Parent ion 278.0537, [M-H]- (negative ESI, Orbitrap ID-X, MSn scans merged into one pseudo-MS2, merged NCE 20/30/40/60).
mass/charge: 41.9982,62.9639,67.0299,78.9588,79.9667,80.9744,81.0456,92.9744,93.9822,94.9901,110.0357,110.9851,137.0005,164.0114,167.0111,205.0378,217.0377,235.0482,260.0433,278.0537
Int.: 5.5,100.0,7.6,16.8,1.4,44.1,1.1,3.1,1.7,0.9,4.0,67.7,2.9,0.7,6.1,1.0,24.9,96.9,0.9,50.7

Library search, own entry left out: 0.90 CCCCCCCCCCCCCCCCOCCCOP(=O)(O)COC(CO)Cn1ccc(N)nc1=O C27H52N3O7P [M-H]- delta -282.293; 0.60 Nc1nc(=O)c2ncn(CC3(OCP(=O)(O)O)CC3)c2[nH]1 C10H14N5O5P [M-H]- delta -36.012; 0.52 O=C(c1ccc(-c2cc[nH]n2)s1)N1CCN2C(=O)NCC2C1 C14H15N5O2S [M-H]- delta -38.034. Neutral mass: 279.0620. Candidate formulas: C16H7F2N3 (+0.6 ppm), C12H19Cl2NS (-2.0 ppm), C8H11F2N5O2S (+3.0 ppm), C8H14N3O6P (-3.7 ppm); 19 CHNOPSFCl formulas within 5 ppm. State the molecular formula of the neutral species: C8H14N3O6P. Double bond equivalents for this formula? 4. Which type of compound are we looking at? Organoheterocyclic compounds > Diazines > Pyrimidines and pyrimidine derivatives. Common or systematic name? Cidofovir. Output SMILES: Nc1ccn(CC(CO)OCP(=O)(O)O)c(=O)n1.
